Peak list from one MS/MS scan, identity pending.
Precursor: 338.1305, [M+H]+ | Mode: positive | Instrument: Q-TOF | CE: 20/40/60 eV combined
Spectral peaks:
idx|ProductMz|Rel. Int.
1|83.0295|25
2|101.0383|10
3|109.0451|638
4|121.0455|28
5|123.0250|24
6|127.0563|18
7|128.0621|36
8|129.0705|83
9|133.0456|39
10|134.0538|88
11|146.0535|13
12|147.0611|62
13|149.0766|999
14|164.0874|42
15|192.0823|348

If [M+H]+ is correct, the neutral compound is 338.1305 - 1.0073 = 337.1232 Da.
Mass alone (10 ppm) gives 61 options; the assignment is C19H16FN3O2, error +1.7 ppm, RDBE 13.
Here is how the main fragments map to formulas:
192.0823 C11H11FNO+, loss of C8H6N2O
164.0874 C10H11FN+, loss of C9H6N2O2
149.0766 C10H10F+, loss of C9H7N3O2
147.0611 C10H8F+, loss of C9H9N3O2
134.0538 C9H7F+, loss of C10H10N3O2
133.0456 C9H6F+, loss of C10H11N3O2
109.0451 C7H6F+, loss of C12H11N3O2; fluorobenzyl
Candidate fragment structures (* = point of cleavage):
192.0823 *C(=O)N1CCC(c2cccc(F)c2)C1
164.0874 *N1CCC(c2cccc(F)c2)C1
149.0766 *CCC(C*)c1cccc(F)c1
147.0611 *CCC(C*)c1cccc(F)c1
Confirmed: N#Cc1cccc(NC(=O)C(=O)N2CCC(c3cccc(F)c3)C2)c1 (C19H16FN3O2).
